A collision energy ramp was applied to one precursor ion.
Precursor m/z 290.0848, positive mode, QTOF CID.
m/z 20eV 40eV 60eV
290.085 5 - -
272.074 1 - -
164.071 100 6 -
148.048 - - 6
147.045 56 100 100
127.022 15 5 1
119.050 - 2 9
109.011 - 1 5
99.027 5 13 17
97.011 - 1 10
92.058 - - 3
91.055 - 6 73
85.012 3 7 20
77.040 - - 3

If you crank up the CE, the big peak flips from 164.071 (C9H10NO2+) to 147.045 (C9H7O2+).
Which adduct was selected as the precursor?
[M+H]+
Peak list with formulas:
164.071 C9H10NO2+, 147.045 C9H7O2+, 127.022 C6H7OS+, 99.027 C5H7S+, 97.011 C5H5S+, 91.055 C7H7+, 85.012 C4H5S+
Chemical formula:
C15H15NO3S
Structural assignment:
O1CCc2cccc(C(=O)NC(CO)c3ccsc3)c21
